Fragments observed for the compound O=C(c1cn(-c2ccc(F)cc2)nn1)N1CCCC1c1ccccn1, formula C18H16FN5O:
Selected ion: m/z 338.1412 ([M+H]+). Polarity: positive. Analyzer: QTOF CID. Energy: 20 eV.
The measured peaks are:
[145.0767, 5]
[147.0923, 15]
[149.1079, 6] C9H13N2+
[159.0924, 8]
[164.0513, 6]
[166.0676, 3]
[189.1030, 4]
[199.0875, 4]
[231.0936, 3]
[282.1407, 5]
[310.1356, 100]
[338.1421, 48] C18H17FN5O+
